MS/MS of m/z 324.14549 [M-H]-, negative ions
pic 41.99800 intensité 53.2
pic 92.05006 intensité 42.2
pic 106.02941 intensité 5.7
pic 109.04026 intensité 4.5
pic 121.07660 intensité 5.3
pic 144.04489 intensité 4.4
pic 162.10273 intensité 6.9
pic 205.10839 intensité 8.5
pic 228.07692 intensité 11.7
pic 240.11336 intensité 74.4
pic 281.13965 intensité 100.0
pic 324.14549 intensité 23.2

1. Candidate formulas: C9H23N7O4S (-1.4 ppm), C17H19N5O2 (-3.4 ppm), C9H21ClFN9O (-4.3 ppm); 16 CHNOPSFCl formulas within 5 ppm
2. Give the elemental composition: C17H19N5O2
3. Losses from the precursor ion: CHNO (isocyanic acid) to 281.13965
4. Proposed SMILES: CC1=C(C(=O)Nc2ccccc2)C(c2cn(C)nc2C)NC(=O)N1
5. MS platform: Orbitrap ID-X
6. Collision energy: merged NCE 20/30/60
